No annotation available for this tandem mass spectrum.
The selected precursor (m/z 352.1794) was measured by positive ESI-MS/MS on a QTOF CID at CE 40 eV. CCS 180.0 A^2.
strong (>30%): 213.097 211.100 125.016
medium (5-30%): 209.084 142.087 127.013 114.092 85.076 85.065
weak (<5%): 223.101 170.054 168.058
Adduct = [M+H]+
Formula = C18H26ClN3O2
Smiles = CC(C)(C)C(=O)NCC(=O)N1CCN(Cc2cccc(Cl)c2)CC1
Name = N-(2-{4-[(3-chlorophenyl)methyl]piperazin-1-yl}-2-oxoethyl)-2,2-dimethylpropanamide
